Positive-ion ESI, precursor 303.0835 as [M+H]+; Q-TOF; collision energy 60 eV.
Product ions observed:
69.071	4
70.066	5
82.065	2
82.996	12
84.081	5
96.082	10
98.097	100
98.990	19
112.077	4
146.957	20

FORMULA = C12H18N2O3S2
PRECURSOR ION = C12H19N2O3S2+
DIAGNOSTIC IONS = 84.081 = tetrahydropyridinium (piperidine type)
SMILES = CC(=O)N1CCC(CNS(=O)(=O)c2cccs2)CC1
